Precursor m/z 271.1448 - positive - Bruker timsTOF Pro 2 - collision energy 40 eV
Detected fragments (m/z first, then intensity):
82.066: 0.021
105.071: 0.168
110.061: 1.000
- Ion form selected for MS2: [M+H]+
- Top-ranked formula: C16H18N2O2
- Major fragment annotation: 110.061 C6H8NO+, 105.071 C8H9+
- Substructures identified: amide; benzene ring; pyridine
- Which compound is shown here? 2-[(6-methylpyridin-3-yl)oxy]-N-(1-phenylethyl)acetamide
- Structure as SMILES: C(Oc1ccc(C)nc1)C(=O)NC(C)c1ccccc1
